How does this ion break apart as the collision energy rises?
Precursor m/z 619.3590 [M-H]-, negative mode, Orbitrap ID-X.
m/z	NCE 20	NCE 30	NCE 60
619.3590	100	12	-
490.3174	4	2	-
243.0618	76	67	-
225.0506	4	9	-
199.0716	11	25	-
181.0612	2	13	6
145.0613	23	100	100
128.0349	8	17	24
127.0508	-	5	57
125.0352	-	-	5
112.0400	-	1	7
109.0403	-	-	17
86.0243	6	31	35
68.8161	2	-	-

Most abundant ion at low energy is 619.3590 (C33H51N2O9-); at high energy it is 145.0613 (C5H9N2O3-).
Fragments: 243.0618 C9H11N2O6-, 199.0716 C8H11N2O4-, 181.0612 C8H9N2O3-, 145.0613 C5H9N2O3-, 128.0349 C5H6NO3-, 127.0508 C5H7N2O2-, 109.0403 C5H5N2O-, 86.0243 C3H4NO2-
Formula: C33H52N2O9
Name: GSTO-IN-2
Smiles: OC(=O)C(N)CCC(=O)NC(CC(=O)O)C(=O)OC1CCC2(C)C(CCC3C2CCC2(C)C(C(C)CCC(=O)O)CCC32)C1
